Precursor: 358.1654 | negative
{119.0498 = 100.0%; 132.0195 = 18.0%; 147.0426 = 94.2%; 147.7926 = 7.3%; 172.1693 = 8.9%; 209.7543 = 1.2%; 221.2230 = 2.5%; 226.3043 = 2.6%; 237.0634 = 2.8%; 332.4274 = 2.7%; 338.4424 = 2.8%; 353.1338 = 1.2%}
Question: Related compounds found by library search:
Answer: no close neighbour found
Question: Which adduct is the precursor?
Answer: [M-H]-
Question: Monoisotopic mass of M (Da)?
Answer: 359.1733
Question: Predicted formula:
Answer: C20H25NO5
Question: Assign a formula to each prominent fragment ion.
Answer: 147.0426 C9H7O2-, 132.0195 C8H4O2-, 119.0498 C8H7O-
Question: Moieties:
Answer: carboxylic acid, amide, benzene ring, piperidine
Question: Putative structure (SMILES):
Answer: O=C(O)CCC1CCCCN1C(=O)C1CC1c1ccc2c(c1)OCCO2
Question: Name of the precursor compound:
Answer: 3-{1-[2-(2,3-dihydro-1,4-benzodioxin-6-yl)cyclopropanecarbonyl]piperidin-2-yl}propanoic acid
Question: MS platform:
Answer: Bruker timsTOF Pro 2
Question: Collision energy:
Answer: 60 eV
Question: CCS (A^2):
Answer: 197.6
